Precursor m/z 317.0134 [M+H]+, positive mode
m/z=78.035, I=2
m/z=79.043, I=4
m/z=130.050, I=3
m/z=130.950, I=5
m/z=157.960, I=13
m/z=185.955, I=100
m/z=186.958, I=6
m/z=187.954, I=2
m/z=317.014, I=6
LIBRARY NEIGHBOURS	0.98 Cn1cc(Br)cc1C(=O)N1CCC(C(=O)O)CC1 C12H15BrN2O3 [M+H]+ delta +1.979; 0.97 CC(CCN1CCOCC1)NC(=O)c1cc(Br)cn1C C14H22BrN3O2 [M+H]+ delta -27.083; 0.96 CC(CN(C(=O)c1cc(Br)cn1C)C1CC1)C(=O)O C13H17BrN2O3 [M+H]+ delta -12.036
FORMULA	C11H13BrN2O4
SMILES	Cn1cc(Br)cc1C(=O)N1CCOC(C(=O)O)C1
INSTRUMENT	Bruker timsTOF Pro 2
COLLISION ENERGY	20/40/60 eV combined
CCS	157.6
